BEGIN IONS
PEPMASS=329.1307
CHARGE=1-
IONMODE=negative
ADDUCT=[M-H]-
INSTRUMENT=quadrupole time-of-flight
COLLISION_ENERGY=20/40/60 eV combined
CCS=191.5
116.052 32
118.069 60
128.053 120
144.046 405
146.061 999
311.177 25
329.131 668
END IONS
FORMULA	C21H18N2O2
SMILES	O=C1CC(C(=O)NCc2ccc3ccccc3c2)c2ccccc2N1
